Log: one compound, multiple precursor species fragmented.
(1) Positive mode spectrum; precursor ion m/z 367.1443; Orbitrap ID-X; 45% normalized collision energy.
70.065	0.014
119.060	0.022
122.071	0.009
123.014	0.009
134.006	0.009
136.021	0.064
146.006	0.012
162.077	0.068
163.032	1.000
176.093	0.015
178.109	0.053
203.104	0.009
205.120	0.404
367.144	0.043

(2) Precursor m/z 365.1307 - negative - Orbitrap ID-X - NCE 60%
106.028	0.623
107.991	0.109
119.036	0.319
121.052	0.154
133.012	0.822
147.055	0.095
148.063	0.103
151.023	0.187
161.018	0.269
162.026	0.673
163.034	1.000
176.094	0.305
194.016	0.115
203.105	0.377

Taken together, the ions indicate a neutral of 366.1370 from 367.1443 as [M+H]+, 366.1380 from 365.1307 as [M-H]-.
Formula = C17H18N8S
Fragments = from the [M-H]- precursor, 203.105 C9H11N6-; 176.094 C8H10N5-; 163.034 C8H7N2S-; 162.026 C8H6N2S-; 119.036 C5H3N4-
Smiles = c1ccc(-c2[nH]ncc2CN2CCN(c3cnn4cnnc4c3)CC2)s1
Name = 1-{[3-(THIOPHEN-2-YL)-1H-PYRAZOL-4-YL]METHYL}-4-{[1,2,4]TRIAZOLO[4,3-B]PYRIDAZIN-7-YL}PIPERAZINE
